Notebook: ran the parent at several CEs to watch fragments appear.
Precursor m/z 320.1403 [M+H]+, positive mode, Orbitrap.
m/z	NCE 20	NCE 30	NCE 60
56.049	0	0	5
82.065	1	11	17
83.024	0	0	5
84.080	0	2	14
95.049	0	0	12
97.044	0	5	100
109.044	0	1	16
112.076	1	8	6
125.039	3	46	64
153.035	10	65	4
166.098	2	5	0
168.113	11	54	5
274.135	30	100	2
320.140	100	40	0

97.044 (C6H6F+) becomes the base peak at high energy, while 320.140 (C16H19FN3O3+) holds that role at low energy.
Annotate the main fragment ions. 274.135 C15H17FN3O+, 168.113 C8H14N3O+, 153.035 C8H6FO2+, 125.039 C7H6FO+, 109.044 C7H6F+, 97.044 C6H6F+, 84.080 C5H10N+, 82.065 C5H8N+. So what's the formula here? C16H18FN3O3. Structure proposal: Cc1noc(C2CCN(C(C(=O)O)c3ccccc3F)CC2)n1.
